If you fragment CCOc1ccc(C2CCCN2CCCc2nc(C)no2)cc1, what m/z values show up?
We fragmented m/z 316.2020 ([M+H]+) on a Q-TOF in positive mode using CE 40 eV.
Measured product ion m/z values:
[ion 175.113: 10 (C12H15O+), ion 149.095: 5, ion 147.081: 100 (C10H11O+), ion 145.065: 4 (C10H9O+), ion 135.081: 3 (C9H11O+), ion 133.065: 8 (C9H9O+), ion 132.058: 11 (C7H6N3+), ion 129.070: 8 (C10H9+), ion 125.072: 9 (C6H9N2O+), ion 121.065: 13 (C8H9O+), ion 119.086: 21 (C9H11+), ion 119.050: 3 (C8H7O+), ion 117.070: 3 (C9H9+), ion 107.050: 31 (C7H7O+), ion 105.070: 5 (C8H9+), ion 91.054: 20 (C7H7+)]
CCS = 174.5
